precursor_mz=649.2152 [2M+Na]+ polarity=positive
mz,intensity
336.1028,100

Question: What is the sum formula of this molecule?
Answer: C15H17F2NO4
Question: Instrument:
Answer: Bruker timsTOF Pro 2
Question: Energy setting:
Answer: 20 eV
Question: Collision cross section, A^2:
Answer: 238.6
